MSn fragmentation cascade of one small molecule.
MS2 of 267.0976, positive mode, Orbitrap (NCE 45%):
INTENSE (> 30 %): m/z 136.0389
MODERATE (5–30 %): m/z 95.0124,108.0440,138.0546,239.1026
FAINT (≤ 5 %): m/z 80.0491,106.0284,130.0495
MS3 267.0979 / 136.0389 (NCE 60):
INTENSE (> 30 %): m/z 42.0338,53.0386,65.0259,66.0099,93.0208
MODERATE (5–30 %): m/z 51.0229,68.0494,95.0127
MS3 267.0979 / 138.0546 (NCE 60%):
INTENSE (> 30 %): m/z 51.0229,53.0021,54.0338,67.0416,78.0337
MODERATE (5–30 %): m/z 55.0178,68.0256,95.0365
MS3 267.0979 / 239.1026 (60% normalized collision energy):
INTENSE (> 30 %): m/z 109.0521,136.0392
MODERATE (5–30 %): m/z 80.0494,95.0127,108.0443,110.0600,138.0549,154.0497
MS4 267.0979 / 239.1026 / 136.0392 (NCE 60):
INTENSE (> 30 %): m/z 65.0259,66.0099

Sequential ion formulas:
C12H15N2O5+, minus C5H9NO3 gives C7H6NO2+
C12H15N2O5+, minus C5H7NO3 gives C7H8NO2+
C12H15N2O5+, minus CO gives C11H15N2O4+, minus C4H9NO2 gives C7H6NO2+
Q: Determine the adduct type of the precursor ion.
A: [M+H]+
Q: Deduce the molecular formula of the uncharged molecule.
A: C12H14N2O5
Q: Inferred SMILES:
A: COc1ccc(C(=O)N2CCOC(C(=O)O)C2)cn1
